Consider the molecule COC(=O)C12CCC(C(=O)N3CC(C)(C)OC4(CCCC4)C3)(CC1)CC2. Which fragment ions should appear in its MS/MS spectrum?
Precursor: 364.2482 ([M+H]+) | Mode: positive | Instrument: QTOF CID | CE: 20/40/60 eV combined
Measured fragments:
Intense: 79.0542,107.0860,167.1072,346.2381,364.2487 | Moderate: 77.0387,81.0698,91.0545,105.0704,125.0600,135.0808,152.1439 | Faint: 93.0340,93.0703,195.1018,266.1753
Collision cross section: 190.9
